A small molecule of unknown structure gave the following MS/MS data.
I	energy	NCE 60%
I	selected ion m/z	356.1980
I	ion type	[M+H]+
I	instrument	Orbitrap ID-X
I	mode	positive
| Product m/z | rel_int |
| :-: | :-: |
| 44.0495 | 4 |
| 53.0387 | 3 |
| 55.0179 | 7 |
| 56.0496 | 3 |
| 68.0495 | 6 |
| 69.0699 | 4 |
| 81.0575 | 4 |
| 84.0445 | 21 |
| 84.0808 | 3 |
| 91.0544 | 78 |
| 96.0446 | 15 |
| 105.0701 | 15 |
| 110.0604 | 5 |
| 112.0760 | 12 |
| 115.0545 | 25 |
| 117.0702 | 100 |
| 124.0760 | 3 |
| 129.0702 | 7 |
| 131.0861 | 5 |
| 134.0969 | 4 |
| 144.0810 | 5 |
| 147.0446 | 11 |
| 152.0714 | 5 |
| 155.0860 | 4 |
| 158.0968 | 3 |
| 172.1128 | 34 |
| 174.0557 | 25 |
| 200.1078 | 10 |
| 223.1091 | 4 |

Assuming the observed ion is [M+H]+, M is 356.1980 - 1.0073 = 355.1907 Da.
The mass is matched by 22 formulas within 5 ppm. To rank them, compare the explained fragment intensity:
C20H25N3O3 +3.2 ppm, 99%
C13H25N9OS +1.3 ppm, 97%
C17H26FN3O4 0.0 ppm, 91%
C18H30NO4P -1.5 ppm, 90%
C18H22FN7 -3.8 ppm, 72%
Final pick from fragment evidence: C20H25N3O3, at +3.2 ppm, RDBE 10.
Explained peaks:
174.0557 C10H8NO2+, loss of C10H18N2O
172.1128 C12H14N+, loss of C8H12N2O3
117.0702 C9H9+, loss of C11H17N3O3
115.0545 C9H7+, loss of C11H19N3O3
105.0701 C8H9+, loss of C12H17N3O3
91.0544 C7H7+, loss of C13H19N3O3; benzyl/tropylium
84.0445 C4H6NO+, loss of C16H20N2O2
Explained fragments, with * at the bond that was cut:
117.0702 *C1CC1c1ccccc1
115.0545 *C1CC1c1ccccc1
105.0701 *CC(*)c1ccccc1
91.0544 *C(*)c1ccccc1
Structure: CC1(C(=O)NC2CC(=O)N(C3CC3c3ccccc3)C2)CCC(=O)NC1 (C20H25N3O3).
